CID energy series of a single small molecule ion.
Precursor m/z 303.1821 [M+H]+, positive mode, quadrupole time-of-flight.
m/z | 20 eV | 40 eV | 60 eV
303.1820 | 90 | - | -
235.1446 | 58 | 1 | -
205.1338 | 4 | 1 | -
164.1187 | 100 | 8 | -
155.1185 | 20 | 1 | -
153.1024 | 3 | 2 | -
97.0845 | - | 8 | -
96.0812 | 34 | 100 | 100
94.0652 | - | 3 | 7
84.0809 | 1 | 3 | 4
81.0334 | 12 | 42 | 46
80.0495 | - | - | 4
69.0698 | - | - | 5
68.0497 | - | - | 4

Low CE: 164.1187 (C9H14N3+) most intense. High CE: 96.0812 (C6H10N+) most intense.
Annotated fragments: 235.1446 C13H19N2O2+, 164.1187 C9H14N3+, 155.1185 C8H15N2O+, 96.0812 C6H10N+, 81.0334 C5H5O+
Which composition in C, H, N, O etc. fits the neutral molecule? C16H22N4O2
Best-matching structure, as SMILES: CN(Cc1ccco1)C(=O)CN1CCCC1Cn1cccn1
